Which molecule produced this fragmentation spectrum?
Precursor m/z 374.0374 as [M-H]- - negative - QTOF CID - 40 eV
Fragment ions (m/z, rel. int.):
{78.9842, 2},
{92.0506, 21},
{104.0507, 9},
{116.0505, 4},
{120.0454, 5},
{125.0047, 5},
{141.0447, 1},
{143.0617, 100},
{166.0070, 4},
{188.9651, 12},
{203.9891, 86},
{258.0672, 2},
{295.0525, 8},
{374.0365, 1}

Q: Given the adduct [M-H]-, what is the neutral mass? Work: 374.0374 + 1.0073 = 375.0447 Da.
Considering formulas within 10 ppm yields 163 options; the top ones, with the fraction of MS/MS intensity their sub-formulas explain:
C10H13F4N5O2S2 0.0 ppm, 100%
C14H8F2N7O2P +0.4 ppm, 100%
C12H11F2N5O5S -0.6 ppm, 100%
C17H14ClN3O3S +0.6 ppm, 100%
Fragment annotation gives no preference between C17H14ClN3O3S and C10H13F4N5O2S2; C17H14ClN3O3S is the formula (+0.6 ppm, RDBE 12).
Consistent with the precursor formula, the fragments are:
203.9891 C7H7ClNO2S-, loss of C10H6N2O
143.0617 C9H7N2-, loss of C8H6ClNO3S
120.0454 C7H6NO-, loss of C10H7ClN2O2S
92.0506 C6H6N-, loss of C11H7ClN2O3S
Structure: CS(=O)(=O)c1cc(NC(=O)c2cnn(-c3ccccc3)c2)ccc1Cl (C17H14ClN3O3S).
